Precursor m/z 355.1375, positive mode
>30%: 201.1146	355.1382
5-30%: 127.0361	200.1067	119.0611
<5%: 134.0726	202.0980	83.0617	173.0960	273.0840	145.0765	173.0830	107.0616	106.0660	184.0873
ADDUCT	[M+H]+
FORMULA	C19H16F2N4O
FRAGMENTS	127.0361 C7H5F2+
RDBE	13
SMILES	O=C(Cc1ccc(F)cc1F)Nc1cccc(-c2nc(C3CC3)n[nH]2)c1
INSTRUMENT	Bruker timsTOF Pro 2
COLLISION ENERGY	40 eV
CCS	192.3
